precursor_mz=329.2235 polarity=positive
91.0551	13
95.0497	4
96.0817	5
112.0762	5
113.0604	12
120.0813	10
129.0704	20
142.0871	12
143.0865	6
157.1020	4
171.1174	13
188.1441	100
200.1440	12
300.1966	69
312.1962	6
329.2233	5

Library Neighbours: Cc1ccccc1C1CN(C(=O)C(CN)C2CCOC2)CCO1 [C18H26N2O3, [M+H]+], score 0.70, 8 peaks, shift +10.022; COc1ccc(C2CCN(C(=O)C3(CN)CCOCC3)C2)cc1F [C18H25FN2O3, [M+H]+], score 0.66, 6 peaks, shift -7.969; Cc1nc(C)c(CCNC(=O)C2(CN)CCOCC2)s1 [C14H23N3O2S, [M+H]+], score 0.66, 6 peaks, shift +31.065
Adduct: [M+H]+
Candidate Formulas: C18H33O3P (-1.5 ppm), C14H30F2N2O4 (-3.5 ppm), C20H28N2O2 (+3.5 ppm), C15H29ClN6 (+6.1 ppm), C17H29F5 (-8.3 ppm); 19 CHNOPSFCl formulas within 10 ppm
Formula: C20H28N2O2
Precursor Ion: C20H29N2O2+
Fragments: 300.1966 C19H26NO2+; 188.1441 C13H18N+; 129.0704 C10H9+
Smiles: NCC(C(=O)N1CC(c2ccccc2)C2CCCC21)C1CCOC1
Instrument: Bruker timsTOF Pro 2
Collision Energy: 40 eV
Ccs: 181.1
